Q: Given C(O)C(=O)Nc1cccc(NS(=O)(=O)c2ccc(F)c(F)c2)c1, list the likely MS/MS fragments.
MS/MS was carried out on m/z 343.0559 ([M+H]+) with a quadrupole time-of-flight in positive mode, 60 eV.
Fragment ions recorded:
65.0385: 6; 77.0384: 7; 78.0336: 7; 80.0494: 100; 81.0567: 35; 91.0415: 9; 92.0494: 44; 93.0521: 24; 95.0600: 4; 102.0338: 7; 107.0606: 11; 108.0447: 15; 108.0684: 46; 109.0529: 8; 113.0207: 6; 119.0605: 19; 120.0446: 9; 120.0681: 8; 147.0556: 8
Collision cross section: 173.8
